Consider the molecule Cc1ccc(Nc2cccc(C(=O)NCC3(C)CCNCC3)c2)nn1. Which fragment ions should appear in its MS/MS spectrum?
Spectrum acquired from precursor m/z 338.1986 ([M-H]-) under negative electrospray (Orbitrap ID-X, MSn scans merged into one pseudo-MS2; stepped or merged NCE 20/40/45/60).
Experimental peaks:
weak: 143.061 / 117.046 [C7H5N2-] / 108.056 [C5H6N3-]
medium: 130.066 [C9H8N-] / 116.051 [C8H6N-]
strong: 338.199 [C19H24N5O-] / 184.088 [C11H10N3-] / 182.072 [C11H8N3-]
